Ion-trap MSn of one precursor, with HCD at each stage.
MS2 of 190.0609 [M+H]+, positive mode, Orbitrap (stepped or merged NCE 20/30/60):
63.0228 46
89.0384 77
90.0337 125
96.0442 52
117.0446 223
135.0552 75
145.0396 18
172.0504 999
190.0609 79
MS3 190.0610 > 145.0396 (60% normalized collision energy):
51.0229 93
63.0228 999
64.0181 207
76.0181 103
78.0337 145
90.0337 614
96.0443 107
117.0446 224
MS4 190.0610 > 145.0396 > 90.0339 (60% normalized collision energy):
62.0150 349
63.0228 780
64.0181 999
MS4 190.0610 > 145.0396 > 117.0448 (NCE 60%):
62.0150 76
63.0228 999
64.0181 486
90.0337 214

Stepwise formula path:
C9H8N3O2+ -(CH3NO)-> C8H5N2O+ -(C2HNO)-> C6H4N+
C9H8N3O2+ -(CH3NO)-> C8H5N2O+ -(CO)-> C7H5N2+
Formula: C9H7N3O2
Smiles: O=C(O)c1cccnc1-n1cccn1
